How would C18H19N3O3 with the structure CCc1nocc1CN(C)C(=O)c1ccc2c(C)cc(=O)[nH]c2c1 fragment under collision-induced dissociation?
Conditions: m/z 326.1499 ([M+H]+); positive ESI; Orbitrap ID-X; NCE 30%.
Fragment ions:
55.018 0.02; 82.029 0.03;
82.065 0.04; 110.060 0.04;
160.076 0.04; 176.071 0.03;
186.055 1.00; 199.087 0.18;
217.097 0.12; 326.150 0.13
